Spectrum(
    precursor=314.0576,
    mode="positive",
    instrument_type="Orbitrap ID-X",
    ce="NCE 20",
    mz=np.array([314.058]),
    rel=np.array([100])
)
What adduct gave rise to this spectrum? [M+H]+
Top-ranked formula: C17H12ClNO3
Calculate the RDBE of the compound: 12
